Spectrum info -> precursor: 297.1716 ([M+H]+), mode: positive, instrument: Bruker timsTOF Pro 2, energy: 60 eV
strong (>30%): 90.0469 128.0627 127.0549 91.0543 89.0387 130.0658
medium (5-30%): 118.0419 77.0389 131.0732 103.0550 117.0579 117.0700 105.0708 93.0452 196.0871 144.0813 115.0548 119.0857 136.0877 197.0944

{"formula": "C17H20N4O", "smiles": "Cc1ccnc(N(C)Cc2ccc(C(=O)NC3CC3)cc2)n1", "name": "N-cyclopropyl-4-{[methyl(4-methylpyrimidin-2-yl)amino]methyl}benzamide"}
